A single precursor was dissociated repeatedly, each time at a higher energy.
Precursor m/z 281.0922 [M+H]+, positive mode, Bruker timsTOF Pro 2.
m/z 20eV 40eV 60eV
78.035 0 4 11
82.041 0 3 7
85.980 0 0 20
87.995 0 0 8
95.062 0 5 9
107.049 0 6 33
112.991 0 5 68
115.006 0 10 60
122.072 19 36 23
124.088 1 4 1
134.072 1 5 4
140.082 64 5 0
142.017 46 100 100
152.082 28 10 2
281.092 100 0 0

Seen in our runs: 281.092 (C11H14ClN6O+) tops the low-energy scan, 142.017 (C5H5ClN3+) tops the high-energy scan.
1. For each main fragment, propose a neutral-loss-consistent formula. 152.082 C7H10N3O+, 142.017 C5H5ClN3+, 140.082 C6H10N3O+, 122.072 C6H8N3+, 115.006 C4H4ClN2+, 112.991 C4H2ClN2+, 78.035 C5H4N+
2. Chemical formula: C11H13ClN6O
3. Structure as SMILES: Clc1cnc(NCC2CCOC2c2ncn[nH]2)nc1
